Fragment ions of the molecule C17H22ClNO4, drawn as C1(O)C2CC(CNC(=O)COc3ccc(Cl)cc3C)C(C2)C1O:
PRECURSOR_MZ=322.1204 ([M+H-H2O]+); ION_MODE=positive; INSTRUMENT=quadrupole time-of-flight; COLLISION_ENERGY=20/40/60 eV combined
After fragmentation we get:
| MZ | Rel. Int. | ion |
| :-: | :-: | :-: |
| 77.0384 | 499 | C6H5+ |
| 79.0542 | 411 | C6H7+ |
| 93.0701 | 761 | C7H9+ |
| 105.0704 | 487 | C8H9+ |
| 125.0156 | 717 | C7H6Cl+ |
| 155.0261 | 801 | C8H8ClO+ |
| 304.1105 | 476 | C17H19ClNO2+ |
| 322.1206 | 999 | C17H21ClNO3+ |
Collision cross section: 179.3
